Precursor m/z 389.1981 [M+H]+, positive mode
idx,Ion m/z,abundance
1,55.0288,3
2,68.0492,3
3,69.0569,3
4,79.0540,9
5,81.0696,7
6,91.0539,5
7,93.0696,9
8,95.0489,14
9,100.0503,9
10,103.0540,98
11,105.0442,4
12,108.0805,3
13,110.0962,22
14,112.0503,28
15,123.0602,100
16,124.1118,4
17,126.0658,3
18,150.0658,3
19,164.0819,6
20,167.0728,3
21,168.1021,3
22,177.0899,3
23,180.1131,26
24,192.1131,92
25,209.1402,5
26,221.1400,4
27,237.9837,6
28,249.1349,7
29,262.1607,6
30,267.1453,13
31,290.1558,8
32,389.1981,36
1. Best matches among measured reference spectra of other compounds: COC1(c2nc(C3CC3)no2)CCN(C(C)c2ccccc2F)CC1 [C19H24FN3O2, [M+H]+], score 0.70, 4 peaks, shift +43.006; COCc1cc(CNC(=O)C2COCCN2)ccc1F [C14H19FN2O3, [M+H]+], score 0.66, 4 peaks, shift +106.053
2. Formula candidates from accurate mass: C20H25FN4O3 (-0.6 ppm), C17H34F2O3S2 (-2.4 ppm), C15H28N6O4S (+4.0 ppm); 44 CHNOPSFCl formulas within 5 ppm
3. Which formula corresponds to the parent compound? C20H25FN4O3
4. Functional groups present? amide; benzene ring; pyrrolidine; aryl fluoride
5. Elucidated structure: Cn1c(C2C(C3CC3)CCN2C(=O)COCCc2cccc(F)c2)n[nH]c1=O
6. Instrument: Orbitrap ID-X
7. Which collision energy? NCE 20/30/60 merged
